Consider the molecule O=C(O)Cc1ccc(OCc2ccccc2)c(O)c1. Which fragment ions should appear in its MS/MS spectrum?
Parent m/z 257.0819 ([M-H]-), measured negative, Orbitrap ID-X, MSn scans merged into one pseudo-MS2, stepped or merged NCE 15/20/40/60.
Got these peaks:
- > 30 %: 122.037, 94.042, 213.091
- 5–30 %: 93.035, 185.097
